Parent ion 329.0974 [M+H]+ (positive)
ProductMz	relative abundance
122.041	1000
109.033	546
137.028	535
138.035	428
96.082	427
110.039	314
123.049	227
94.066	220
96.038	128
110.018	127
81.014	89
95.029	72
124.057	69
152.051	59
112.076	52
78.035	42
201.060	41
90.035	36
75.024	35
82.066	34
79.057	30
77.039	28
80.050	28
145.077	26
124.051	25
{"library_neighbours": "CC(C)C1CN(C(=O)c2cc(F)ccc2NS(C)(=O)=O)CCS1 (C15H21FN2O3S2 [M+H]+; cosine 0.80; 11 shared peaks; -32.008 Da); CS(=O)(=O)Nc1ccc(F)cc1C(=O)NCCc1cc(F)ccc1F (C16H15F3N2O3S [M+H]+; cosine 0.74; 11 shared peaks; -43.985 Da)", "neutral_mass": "328.0893", "candidate_formulas": "C14H17FN2O4S (+2.5 ppm), C19H14F2O3 (-3.0 ppm), C12H17ClN6OS (+8.6 ppm), C15H8N10 (-9.8 ppm); 80 CHNOPSFCl formulas within 10 ppm", "formula": "C14H17FN2O4S", "fragments": "138.035 C7H5FNO+, 122.041 C7H5FN+, 110.039 C6H5FN+, 96.082 C6H10N+, 96.038 C6H5F+", "groups": "amide; alcohol; aniline nitrogen; sulfonamide; benzene ring; pyrrolidine; aryl fluoride", "smiles": "O=S(C)(=O)Nc1ccc(F)cc1C(=O)N1CC(O)C2(CC2)C1", "instrument": "Bruker timsTOF Pro 2", "collision_energy": "60 eV", "ccs": "170.9"}
